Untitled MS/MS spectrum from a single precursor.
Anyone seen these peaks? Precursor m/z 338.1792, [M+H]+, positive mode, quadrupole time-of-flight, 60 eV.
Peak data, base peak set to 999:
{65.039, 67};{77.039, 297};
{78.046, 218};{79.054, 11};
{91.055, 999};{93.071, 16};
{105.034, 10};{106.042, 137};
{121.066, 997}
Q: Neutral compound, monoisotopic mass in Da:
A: 337.1712
Q: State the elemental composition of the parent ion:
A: C18H28NO3S+
Q: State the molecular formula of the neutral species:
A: C18H27NO3S
Q: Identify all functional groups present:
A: amide, methoxy, benzene ring, long alkyl chain
Q: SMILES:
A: COc1cccc(CS(=O)CC(=O)NC2CCCCCCC2)c1
